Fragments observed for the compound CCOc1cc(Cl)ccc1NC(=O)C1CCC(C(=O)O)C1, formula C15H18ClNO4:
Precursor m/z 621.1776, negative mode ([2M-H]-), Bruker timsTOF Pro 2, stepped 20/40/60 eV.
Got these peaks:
140.9984 2
142.0061 10 C6H5ClNO-
170.0363 3 C8H9ClNO-
220.0526 2 C12H11ClNO-
238.0644 5 C12H13ClNO2-
264.0442 12 C13H11ClNO3-
282.0539 3 C13H13ClNO4-
310.0857 100 C15H17ClNO4-
CCS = 234.5
